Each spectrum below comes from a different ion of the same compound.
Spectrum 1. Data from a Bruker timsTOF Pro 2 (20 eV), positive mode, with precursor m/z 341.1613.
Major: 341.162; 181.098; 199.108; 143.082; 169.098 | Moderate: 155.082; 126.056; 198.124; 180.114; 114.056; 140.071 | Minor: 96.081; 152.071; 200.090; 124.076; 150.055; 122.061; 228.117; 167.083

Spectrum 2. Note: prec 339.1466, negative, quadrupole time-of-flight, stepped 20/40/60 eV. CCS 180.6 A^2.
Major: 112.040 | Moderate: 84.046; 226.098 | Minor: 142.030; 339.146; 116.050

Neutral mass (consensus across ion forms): 340.1540 from 341.1613 as [M+H]+; 340.1539 from 339.1466 as [M-H]-
formula	C18H20N4O3
fragments	from the [M+H]+ precursor, 181.098 C9H13N2O2+, 169.098 C8H13N2O2+, 155.082 C7H11N2O2+, 143.082 C6H11N2O2+, 126.056 C6H8NO2+
smiles	CNC(=O)C1CC(=O)N(C2CN(C(=O)Cc3cccc(C#N)c3)C2)C1
